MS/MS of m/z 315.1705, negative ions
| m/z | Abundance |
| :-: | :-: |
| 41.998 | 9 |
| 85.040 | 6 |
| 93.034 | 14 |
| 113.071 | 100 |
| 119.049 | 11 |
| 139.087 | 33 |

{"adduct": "[M-H]-", "formula": "C18H24N2O3", "fragments": "139.087 C7H11N2O-, 119.049 C8H7O-, 113.071 C5H9N2O-, 93.034 C6H5O-, 41.998 CNO-", "diagnostic_ions": "41.998 = cyanate", "smiles": "CCCC(=O)N1CCCC1C(=O)NC1COc2ccccc2C1", "instrument": "Orbitrap ID-X", "collision_energy": "NCE 60%"}
